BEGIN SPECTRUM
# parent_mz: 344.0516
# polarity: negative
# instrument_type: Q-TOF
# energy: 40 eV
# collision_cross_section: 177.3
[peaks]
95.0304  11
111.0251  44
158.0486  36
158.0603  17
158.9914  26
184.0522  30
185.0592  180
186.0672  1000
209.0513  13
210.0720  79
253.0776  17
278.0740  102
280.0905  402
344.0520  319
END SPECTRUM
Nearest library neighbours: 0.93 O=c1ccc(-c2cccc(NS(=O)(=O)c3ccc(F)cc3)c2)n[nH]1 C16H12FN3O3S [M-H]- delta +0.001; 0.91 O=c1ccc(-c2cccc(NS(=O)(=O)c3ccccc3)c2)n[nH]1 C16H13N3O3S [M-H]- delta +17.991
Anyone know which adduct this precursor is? [M-H]-
Which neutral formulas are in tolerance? C16H12FN3O3S (+1.6 ppm), C7H12F5N3O7 (-1.9 ppm), C9H12F4N5O3P (-7.3 ppm), C13H16FN3O3S2 (-8.2 ppm), C12H8FN9OS (+9.3 ppm); 107 CHNOPSFCl formulas within 10 ppm
Formula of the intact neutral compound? C16H12FN3O3S
Fragmentation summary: 186.0672 C10H8N3O-; 184.0522 C10H6N3O-
What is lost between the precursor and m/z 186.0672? C6H3FO2S
Can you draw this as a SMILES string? O=c1ccc(-c2cccc(NS(=O)(=O)c3cccc(F)c3)c2)n[nH]1
